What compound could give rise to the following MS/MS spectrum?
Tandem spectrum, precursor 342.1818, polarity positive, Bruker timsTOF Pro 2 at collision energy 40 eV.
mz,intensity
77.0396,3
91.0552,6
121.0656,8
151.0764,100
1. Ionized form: [M+H]+
2. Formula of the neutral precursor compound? C19H23N3O3
3. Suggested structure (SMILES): COc1cc(CN2CCC(NC(=O)c3cccnc3)C2)cc(OC)c1
